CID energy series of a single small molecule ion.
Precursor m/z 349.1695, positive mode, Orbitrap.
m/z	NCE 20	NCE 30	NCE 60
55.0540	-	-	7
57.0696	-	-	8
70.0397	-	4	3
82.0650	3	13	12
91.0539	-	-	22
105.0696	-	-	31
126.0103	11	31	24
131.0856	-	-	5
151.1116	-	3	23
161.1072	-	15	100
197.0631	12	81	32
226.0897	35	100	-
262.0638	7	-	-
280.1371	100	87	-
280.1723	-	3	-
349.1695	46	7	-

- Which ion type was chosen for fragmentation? [M+H]+
- For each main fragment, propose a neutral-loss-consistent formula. 280.1371 C15H22NO2S+; 226.0897 C11H16NO2S+; 197.0631 C10H13O2S+; 82.0650 C5H8N+
- Empirical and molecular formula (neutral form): C17H24N4O2S
- Candidate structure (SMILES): CC(C)(C)c1ccc(S(=O)(=O)N2CCC(n3nccn3)CC2)cc1
